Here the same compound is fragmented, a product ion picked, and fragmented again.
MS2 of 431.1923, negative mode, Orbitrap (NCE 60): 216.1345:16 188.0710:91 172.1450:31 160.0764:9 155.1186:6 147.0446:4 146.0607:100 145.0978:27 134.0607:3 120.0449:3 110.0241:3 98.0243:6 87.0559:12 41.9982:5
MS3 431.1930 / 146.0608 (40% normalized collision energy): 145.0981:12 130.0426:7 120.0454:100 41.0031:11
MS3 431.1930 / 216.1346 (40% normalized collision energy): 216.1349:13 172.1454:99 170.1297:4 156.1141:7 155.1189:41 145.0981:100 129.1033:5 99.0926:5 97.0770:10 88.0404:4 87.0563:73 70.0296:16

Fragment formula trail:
C21H27N4O6-, minus C12H19N3O5 gives C9H8NO-
C21H27N4O6-, minus C12H9NO3 gives C9H18N3O3-
Which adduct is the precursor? [M-H]-. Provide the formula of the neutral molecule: C21H28N4O6. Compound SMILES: Cc1c(CC(=O)NCCCCC(NC(=O)C(C)N)C(=O)O)c(=O)oc2cc(N)ccc12. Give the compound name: D-Ala-Lys-AMCA.
